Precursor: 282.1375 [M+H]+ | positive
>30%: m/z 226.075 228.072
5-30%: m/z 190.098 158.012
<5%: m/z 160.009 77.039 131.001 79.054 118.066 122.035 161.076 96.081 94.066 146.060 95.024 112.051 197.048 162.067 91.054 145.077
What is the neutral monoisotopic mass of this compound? 281.1295. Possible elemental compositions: C10H21FN3O3P (-0.8 ppm), C14H20ClN3O (+2.6 ppm), C9H20FN5O2S (-6.9 ppm), C7H14F3N9 (-7.8 ppm), C10H24N3O2PS (-8.8 ppm); 21 CHNOPSFCl formulas within 10 ppm. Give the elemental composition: C14H20ClN3O. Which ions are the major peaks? 226.075 C10H13ClN3O+, 190.098 C10H12N3O+, 158.012 C5H5ClN3O+. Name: 2-tert-butyl-4-chloro-5-(4-methylidenepiperidin-1-yl)-2,3-dihydropyridazin-3-one. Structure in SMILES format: C=C1CCN(c2cnn(C(C)(C)C)c(=O)c2Cl)CC1. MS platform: Bruker timsTOF Pro 2. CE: stepped 20/40/60 eV. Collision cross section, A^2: 163.4.
